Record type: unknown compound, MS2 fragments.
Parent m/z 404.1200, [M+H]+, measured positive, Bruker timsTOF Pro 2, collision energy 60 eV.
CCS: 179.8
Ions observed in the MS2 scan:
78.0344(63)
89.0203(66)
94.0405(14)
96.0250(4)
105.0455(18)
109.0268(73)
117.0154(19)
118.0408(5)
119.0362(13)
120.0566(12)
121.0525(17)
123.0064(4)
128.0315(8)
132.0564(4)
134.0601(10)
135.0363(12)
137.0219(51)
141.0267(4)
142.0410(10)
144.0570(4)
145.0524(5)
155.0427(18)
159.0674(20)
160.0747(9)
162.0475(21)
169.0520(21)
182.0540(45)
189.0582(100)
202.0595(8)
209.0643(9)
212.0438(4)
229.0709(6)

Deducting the [M+H]+ adduct from the precursor gives 404.1200 - 1.0073 = 403.1127 Da.
Of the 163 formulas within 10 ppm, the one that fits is C16H12F3N9O (+2.6 ppm, RDBE 14).
The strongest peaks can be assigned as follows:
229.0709 C9H8F3N4+, loss of C7H5N5O
109.0268 C4H4F3+, loss of C12H9N9O
89.0203 C4H3F2+, loss of C12H10FN9O
The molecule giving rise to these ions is FC(F)(F)C1(c2nc(-c3ccccn3)no2)CCN(c2nccn3nnnc23)C1 (C16H12F3N9O).
